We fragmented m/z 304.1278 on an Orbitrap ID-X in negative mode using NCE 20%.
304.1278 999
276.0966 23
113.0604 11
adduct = [M-H]-
neutral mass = 305.1351
formula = C13H18F3N3O2
smiles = COCC1(C(=O)Nc2c(C)c(C(F)(F)F)nn2C)CCC1
